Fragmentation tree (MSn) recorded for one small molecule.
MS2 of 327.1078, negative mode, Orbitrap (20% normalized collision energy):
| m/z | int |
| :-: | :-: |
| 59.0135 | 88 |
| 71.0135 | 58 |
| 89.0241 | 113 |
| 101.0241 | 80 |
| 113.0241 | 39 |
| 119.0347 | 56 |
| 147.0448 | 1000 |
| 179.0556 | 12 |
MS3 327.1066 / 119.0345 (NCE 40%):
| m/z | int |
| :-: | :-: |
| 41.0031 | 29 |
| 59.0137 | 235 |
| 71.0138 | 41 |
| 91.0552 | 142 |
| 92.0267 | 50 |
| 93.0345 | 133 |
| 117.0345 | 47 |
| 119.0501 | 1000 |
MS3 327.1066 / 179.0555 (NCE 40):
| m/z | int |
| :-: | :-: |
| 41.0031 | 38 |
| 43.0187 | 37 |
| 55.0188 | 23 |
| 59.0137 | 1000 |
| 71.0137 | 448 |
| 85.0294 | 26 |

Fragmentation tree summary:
C15H19O8-, minus C11H12O4 gives C4H7O4-
C15H19O8-, minus C9H8O2 gives C6H11O6-
{"adduct": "[M-H]-", "formula": "C15H20O8", "class": "Fatty acyl glycosides", "smiles": "O=C(CCOC1OC(CO)C(O)C(O)C1O)c1ccc(O)cc1", "main_family": "Pinaceae"}
